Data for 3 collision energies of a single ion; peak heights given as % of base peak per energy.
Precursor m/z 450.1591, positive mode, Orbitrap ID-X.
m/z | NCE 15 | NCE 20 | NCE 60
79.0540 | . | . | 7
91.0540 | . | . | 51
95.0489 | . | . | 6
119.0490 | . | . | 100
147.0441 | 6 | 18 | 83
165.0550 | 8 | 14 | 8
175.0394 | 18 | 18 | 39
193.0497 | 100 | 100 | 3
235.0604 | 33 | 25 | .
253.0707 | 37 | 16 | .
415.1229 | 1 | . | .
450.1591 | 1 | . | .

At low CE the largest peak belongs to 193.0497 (C10H9O4+); by high CE, 119.0490 (C8H7O+) is largest.
Which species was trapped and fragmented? [M+NH4]+
Fragment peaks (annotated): 253.0707 C12H13O6+, 235.0604 C12H11O5+, 193.0497 C10H9O4+, 175.0394 C10H7O3+, 165.0550 C9H9O3+, 147.0441 C9H7O2+, 119.0490 C8H7O+, 91.0540 C7H7+
Neutral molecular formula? C18H24O12
Compound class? Prenol lipids / Terpene glycosides
NP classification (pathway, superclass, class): Terpenoids; Monoterpenoids
Output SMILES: CC(=O)OCC1=CC(O)C2C(C(=O)O)=COC(OC3OC(CO)C(O)C(O)C3O)C12
Which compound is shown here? Asperulosidic acid
